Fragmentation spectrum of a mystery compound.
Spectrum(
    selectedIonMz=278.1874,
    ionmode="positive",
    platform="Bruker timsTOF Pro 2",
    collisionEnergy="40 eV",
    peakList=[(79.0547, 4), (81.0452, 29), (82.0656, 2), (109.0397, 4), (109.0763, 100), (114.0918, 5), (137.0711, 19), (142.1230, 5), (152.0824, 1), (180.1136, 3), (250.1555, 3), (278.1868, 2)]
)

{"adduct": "[M+H]+", "neutral_mass": "277.1790", "precursor_ion": "C15H24N3O2+", "fragments": "250.1555 C13H20N3O2+; 142.1230 C8H16NO+; 137.0711 C7H9N2O+; 114.0918 C6H12NO+; 109.0763 C6H9N2+; 109.0397 C5H5N2O+; 81.0452 C4H5N2+; 79.0547 C6H7+", "neutral_losses": "C2H4 (ethylene) to 250.1555", "formula": "C15H23N3O2", "rdbe": "6", "groups": "amide, morpholine, pyrazole", "smiles": "CCn1cc(CC(=O)N2CCOCC2C2CCC2)cn1"}
